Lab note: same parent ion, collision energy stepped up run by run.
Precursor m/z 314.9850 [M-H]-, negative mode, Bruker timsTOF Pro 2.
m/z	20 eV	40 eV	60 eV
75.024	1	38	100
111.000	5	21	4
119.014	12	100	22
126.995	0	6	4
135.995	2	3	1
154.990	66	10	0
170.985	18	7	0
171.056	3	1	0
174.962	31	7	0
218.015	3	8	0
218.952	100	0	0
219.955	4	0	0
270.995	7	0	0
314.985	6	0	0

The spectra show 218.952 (C7H4ClO4S-) as the strongest signal at low energy, with 75.024 (C6H3-) taking its place at high energy.
Provide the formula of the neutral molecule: C11H9ClN2O5S. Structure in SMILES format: Cc1oncc1NS(=O)(=O)c1ccc(C(=O)O)cc1Cl.
